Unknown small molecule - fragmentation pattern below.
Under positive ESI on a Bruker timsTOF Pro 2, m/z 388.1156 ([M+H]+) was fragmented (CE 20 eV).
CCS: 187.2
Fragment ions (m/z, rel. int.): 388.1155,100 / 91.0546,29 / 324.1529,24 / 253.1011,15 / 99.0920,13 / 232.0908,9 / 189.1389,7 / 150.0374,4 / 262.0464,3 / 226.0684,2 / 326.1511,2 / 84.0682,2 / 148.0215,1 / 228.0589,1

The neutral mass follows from [M+H]+ as 388.1156 - 1.0073 = 387.1083 Da.
Formula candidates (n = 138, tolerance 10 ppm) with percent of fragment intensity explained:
C16H22FN3O3S2 -0.9 ppm, 97%
C10H23FN7O2PS2 +1.8 ppm, 97%
C13H20F3N3O5S +1.9 ppm, 93%
C19H21N3O2S2 +2.1 ppm, 98%
Rather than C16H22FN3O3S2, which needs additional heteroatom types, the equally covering C19H21N3O2S2 is selected (+2.1 ppm, RDBE 11).
Explained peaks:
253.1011 C12H17N2O2S+, loss of C7H5NS
232.0908 C12H14N3S+, loss of C7H8O2S
150.0374 C8H8NS+, loss of C11H14N2O2S
99.0920 C5H11N2+, loss of C14H11NO2S2
91.0546 C7H7+, loss of C12H15N3O2S2; benzyl/tropylium
Confirmed: O=S(=O)(Cc1ccccc1)N1CCN(Cc2nc3ccccc3s2)CC1 (C19H21N3O2S2).
